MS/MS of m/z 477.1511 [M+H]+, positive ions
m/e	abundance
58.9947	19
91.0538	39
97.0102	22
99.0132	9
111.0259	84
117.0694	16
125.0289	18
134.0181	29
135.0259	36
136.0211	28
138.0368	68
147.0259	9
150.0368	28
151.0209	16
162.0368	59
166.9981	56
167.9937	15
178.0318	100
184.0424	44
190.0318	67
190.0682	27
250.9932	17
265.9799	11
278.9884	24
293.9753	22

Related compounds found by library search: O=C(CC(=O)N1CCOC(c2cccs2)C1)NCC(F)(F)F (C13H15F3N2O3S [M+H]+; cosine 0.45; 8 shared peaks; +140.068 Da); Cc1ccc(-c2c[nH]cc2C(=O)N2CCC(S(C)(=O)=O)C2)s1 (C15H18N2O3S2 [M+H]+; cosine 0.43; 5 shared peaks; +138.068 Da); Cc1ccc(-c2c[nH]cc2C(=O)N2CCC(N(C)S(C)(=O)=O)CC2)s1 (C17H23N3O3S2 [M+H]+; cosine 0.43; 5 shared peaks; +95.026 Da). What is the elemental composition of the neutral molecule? C23H28N2O5S2. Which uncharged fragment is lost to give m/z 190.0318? C13H21NO4S. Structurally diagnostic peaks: 91.0538 = benzyl/tropylium. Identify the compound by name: Temocapril. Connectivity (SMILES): O=C1C(NC(CCc2ccccc2)C(=O)OCC)CSC(c2cccs2)CN1CC(=O)O. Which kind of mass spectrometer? Orbitrap ID-X. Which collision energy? NCE 60%.
